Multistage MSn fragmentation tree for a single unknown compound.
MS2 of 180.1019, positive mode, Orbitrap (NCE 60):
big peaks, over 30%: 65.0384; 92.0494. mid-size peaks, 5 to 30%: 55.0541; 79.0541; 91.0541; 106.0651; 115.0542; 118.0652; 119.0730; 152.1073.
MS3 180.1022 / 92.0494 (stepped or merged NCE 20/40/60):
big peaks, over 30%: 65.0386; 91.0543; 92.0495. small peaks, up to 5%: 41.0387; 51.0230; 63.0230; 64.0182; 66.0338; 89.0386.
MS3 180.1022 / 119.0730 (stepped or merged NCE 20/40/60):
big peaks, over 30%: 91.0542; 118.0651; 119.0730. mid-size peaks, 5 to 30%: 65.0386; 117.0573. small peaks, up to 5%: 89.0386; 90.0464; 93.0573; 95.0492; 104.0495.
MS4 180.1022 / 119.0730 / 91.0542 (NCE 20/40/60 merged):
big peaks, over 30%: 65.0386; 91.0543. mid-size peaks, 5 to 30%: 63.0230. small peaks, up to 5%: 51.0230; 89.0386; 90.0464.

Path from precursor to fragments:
C10H14NO2+, minus C4H8O2 gives C6H6N+
C10H14NO2+, minus C2H5O2 gives C8H9N+, minus CH2N gives C7H7+
ADDUCT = [M+H]+
FORMULA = C10H13NO2
CLASS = Organoheterocyclic compounds > Pyridines and derivatives > Pyridinecarboxylic acids and derivatives
NP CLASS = Alkaloids > Nicotinic acid alkaloids > Pyridine alkaloids
NAME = fusaric acid
SMILES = CCCCc1ccc(C(=O)O)nc1
REPORTED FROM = Fusarium oxysporum, Fusarium fujikuroi, Gibberella nygamai, Gibberella fujikuroi and 1 more
